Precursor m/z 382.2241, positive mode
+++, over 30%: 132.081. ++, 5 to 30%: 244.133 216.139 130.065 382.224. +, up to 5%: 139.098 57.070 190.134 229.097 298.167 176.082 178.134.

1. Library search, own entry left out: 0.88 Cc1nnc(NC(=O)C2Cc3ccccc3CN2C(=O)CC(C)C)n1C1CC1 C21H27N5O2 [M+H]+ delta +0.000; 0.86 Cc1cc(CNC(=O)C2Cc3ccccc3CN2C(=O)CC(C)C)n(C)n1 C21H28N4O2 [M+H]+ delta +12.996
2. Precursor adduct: [M+H]+
3. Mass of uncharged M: 381.2165
4. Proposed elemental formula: C21H27N5O2
5. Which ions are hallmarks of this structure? 57.070 = butyl cation
6. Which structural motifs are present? amide, benzene ring
7. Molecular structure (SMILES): Cc1nnc2n1CCN(C(=O)C1Cc3ccccc3CN1C(=O)CC(C)C)C2
8. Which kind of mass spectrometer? Orbitrap ID-X
9. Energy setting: NCE 20/30/60 merged
